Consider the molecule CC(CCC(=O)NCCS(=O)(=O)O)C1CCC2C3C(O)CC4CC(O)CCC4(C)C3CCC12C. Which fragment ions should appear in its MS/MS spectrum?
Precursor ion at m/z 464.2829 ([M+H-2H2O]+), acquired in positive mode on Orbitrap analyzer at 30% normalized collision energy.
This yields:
121.1008, 0.13 [C9H13+] | 126.0214, 1.00 [C2H8NO3S+] | 133.1008, 0.13 [C10H13+] | 135.1163, 0.18 [C10H15+] | 147.1162, 0.22 [C11H15+]
149.1317, 0.19 [C11H17+] | 161.1321, 0.28 [C12H17+] | 163.1477, 0.15 [C12H19+] | 175.1478, 0.25 [C13H19+] | 189.1636, 0.19 [C14H21+]
201.1631, 0.68 [C15H21+] | 208.0636, 0.52 [C7H14NO4S+] | 215.1791, 0.59 [C16H23+] | 243.2099, 0.15 [C18H27+] | 262.1099, 0.11 [C11H20NO4S+]
321.2581, 0.19 [C24H33+] | 339.2682, 0.23 [C24H35O+]
